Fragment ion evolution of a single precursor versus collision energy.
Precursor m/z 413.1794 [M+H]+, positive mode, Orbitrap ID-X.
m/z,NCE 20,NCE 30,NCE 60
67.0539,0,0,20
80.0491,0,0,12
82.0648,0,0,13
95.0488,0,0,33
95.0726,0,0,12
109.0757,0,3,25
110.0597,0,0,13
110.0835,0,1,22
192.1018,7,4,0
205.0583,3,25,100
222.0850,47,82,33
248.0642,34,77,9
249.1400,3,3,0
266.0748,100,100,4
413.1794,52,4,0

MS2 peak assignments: 248.0642 C9H9F3N3O2+, 222.0850 C8H11F3N3O+, 205.0583 C8H8F3N2O+, 110.0835 C6H10N2+, 110.0597 C6H8NO+, 109.0757 C6H9N2+, 95.0488 C6H7O+, 82.0648 C5H8N+
Top-ranked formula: C19H23F3N4O3
Q: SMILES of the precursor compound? n1nc(C(F)(F)F)oc1C1CCN(C(=O)Nc2ccc(OCCCC)cc2)CC1
